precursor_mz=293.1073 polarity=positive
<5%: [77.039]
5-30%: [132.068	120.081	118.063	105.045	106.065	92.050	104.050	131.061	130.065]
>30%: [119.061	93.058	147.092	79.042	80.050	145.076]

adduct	[M+H]+
candidate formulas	C13H13F5N2 (+0.5 ppm), C14H22Cl2O2 (+1.2 ppm), C13H16N4O2S (+2.1 ppm); 39 CHNOPSFCl formulas within 10 ppm
formula	C13H16N4O2S
smiles	Cn1cc(S(=O)(=O)N2CCCC2c2ccncc2)cn1
instrument	Bruker timsTOF Pro 2
collision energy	60 eV
ccs	169.5
